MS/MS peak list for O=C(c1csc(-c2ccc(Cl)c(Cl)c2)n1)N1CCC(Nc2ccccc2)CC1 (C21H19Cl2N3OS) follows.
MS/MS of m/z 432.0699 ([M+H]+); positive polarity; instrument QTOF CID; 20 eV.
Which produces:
m/z | Rel. Int. %
84.0809 | 100
432.0713 | 83
339.0128 | 73
348.9971 | 31
255.9388 | 11
284.9660 | 10
327.0123 | 5
